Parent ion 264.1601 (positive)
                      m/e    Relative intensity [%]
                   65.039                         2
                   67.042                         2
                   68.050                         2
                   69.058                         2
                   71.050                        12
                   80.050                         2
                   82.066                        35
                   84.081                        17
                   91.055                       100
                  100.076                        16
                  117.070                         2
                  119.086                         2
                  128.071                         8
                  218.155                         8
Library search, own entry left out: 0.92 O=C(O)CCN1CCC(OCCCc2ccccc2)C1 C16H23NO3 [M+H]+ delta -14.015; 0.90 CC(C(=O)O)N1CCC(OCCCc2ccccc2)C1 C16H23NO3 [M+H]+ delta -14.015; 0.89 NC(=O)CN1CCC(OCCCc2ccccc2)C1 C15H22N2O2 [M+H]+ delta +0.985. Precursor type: [M+H]+. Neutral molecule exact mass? 263.1521. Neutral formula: C15H21NO3. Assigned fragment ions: 218.155 C14H20NO+; 128.071 C6H10NO2+; 100.076 C5H10NO+; 91.055 C7H7+; 84.081 C5H10N+; 82.066 C5H8N+; 71.050 C4H7O+. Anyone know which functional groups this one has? carboxylic acid, tertiary amine, benzene ring, pyrrolidine. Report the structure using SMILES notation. O=C(O)CN1CCC(OCCCc2ccccc2)C1. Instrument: Bruker timsTOF Pro 2. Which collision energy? 40 eV.
